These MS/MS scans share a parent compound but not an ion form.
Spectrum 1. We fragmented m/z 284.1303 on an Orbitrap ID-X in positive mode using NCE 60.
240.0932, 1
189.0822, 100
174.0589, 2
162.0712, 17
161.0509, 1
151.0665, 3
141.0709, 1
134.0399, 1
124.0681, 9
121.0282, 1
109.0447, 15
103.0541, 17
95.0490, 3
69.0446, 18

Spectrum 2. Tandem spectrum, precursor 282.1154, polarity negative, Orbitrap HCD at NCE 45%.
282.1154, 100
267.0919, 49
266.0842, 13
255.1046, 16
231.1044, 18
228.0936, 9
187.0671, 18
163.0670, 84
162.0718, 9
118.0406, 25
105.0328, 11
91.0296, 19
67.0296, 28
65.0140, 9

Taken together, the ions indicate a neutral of 283.1230 from 284.1303 as [M+H]+; 283.1227 from 282.1154 as [M-H]-.
{"formula": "C15H14FN5", "fragments": "from the [M-H]- precursor, 267.0919 C14H10FN5-; 266.0842 C14H9FN5-; 187.0671 C11H8FN2-; 67.0296 C3H3N2-; 65.0140 C3HN2-", "smiles": "CCc1cc(Nc2cc(-n3ccnc3)ncn2)ccc1F", "name": "N-(3-ethyl-4-fluorophenyl)-6-(1H-imidazol-1-yl)pyrimidin-4-amine"}
